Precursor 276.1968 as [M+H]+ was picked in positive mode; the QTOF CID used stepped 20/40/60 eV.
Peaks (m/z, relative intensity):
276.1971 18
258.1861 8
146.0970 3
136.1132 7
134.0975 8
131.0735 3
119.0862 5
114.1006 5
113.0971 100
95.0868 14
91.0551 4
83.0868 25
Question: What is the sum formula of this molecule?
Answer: C17H25NO2
Question: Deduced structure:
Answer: Cc1cc(C)c(NC(=O)C2OCCC2C(C)C)c(C)c1
